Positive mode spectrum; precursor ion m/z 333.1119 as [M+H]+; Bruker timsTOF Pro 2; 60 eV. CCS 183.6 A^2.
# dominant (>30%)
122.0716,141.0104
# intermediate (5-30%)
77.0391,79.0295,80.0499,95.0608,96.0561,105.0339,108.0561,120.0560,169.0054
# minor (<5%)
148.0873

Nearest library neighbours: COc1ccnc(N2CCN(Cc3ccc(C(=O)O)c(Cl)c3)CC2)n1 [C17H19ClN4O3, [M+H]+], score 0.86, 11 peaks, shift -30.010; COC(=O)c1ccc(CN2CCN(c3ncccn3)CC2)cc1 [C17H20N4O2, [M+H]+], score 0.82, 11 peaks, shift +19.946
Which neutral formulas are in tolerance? C16H17ClN4O2 (+1.9 ppm), C10H21FN2O7S (-2.2 ppm), C11H23ClFN2O4P (-6.6 ppm), C12H13ClN10 (+10.0 ppm); 81 CHNOPSFCl formulas within 10 ppm
Which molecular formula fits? C16H17ClN4O2
Marker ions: 105.0339 = benzoyl, 77.0391 = phenyl
Identify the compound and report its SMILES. O=C(O)c1ccc(CN2CCN(c3ncccn3)CC2)cc1Cl
